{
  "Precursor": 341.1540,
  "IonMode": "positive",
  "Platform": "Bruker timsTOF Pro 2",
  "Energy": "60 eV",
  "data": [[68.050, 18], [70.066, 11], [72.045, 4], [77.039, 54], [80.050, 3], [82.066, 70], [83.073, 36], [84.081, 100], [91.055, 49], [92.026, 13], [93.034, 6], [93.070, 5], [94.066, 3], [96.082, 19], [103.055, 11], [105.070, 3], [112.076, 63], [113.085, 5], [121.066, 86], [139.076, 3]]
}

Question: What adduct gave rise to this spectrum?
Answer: [M+H]+
Question: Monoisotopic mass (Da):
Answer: 340.1457
Question: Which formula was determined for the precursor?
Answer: C16H25N2O4S+
Question: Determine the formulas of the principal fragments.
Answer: 121.066 C8H9O+, 84.081 C5H10N+, 82.066 C5H8N+
Question: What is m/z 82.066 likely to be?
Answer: C5H8N+
Question: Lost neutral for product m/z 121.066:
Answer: C8H16N2O3S
Question: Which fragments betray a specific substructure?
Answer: 77.039 = phenyl, 70.066 = pyrrolinium (proline/pyrrolidine immonium)
Question: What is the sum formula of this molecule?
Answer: C16H24N2O4S
Question: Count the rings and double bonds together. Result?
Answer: 6
Question: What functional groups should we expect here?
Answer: amide; sulfonamide; benzene ring; pyrrolidine
Question: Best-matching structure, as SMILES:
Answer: CCOc1cccc(S(=O)(=O)N(C)CC2CCN(C(C)=O)C2)c1
